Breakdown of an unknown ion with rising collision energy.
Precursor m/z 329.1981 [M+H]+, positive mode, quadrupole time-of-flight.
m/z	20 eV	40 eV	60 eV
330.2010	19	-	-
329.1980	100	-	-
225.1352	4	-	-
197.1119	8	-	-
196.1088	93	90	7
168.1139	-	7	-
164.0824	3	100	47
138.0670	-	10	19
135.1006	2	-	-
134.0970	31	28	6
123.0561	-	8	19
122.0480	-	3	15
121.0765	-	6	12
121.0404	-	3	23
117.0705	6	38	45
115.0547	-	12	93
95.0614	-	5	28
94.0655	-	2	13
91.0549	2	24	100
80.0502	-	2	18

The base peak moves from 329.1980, C18H25N4O2+, at the lowest energy to 91.0549, C7H7+, at the highest.
Fragments	196.1088 C9H14N3O2+; 164.0824 C8H10N3O+; 138.0670 C6H8N3O+; 134.0970 C9H12N+; 123.0561 C6H7N2O+; 122.0480 C6H6N2O+; 121.0765 C7H9N2+; 121.0404 C6H5N2O+
Formula	C18H24N4O2
Smiles	COCCn1nc(C)c(NC(=O)NC2CC2c2ccccc2)c1C
